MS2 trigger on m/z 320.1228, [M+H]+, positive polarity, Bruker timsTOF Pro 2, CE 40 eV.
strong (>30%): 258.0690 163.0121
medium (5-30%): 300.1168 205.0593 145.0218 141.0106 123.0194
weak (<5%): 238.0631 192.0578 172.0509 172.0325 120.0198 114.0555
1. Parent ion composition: C13H17F3N3O3+
2. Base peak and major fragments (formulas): 258.0690 C10H10F2N3O3+; 205.0593 C8H8F3N2O+; 163.0121 C5H2F3N2O+
3. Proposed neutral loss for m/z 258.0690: C3H7F
4. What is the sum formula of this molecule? C13H16F3N3O3
5. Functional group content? carboxylic acid; amide; pyrrolidine; pyrazole; trifluoromethyl
6. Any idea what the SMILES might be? CC(C)n1ncc(C(=O)N2CCC(C(=O)O)C2)c1C(F)(F)F
